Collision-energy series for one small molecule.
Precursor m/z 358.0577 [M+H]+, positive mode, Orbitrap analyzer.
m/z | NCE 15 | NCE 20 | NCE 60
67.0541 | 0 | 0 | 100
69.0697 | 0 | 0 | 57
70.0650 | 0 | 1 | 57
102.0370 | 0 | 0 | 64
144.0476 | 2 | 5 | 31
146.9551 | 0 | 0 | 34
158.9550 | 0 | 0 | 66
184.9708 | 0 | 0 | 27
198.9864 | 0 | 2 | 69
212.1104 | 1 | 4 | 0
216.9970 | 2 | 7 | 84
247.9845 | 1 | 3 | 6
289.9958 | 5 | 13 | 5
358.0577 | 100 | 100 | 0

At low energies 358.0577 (C14H21BrN3OS+) dominates the spectrum; 67.0541 (C5H7+) does so at high energies.
Question: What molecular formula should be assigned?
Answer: C14H20BrN3OS
Question: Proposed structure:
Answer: C1(Cn2cc(Br)cn2)CN(C(=O)CSC2CCCC2)C1
